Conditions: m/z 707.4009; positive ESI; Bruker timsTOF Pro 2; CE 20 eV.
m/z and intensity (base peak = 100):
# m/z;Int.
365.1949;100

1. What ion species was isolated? [2M+Na]+
2. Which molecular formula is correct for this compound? C19H26N4O2
